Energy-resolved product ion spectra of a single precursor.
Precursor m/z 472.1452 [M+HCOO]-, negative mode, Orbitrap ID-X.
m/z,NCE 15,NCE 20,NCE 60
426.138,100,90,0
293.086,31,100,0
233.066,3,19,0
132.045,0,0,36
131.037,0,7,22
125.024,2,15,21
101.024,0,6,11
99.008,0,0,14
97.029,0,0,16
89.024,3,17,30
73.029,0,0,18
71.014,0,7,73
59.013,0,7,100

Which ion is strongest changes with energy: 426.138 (C19H24NO10-) at the low end, 59.013 (C2H3O2-) at the high end.
1. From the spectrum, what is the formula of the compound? C19H25NO10
2. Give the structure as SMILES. OCC1(O)COC(OCC2OC(Oc3c[nH]c4ccccc34)C(O)C(O)C2O)C1O
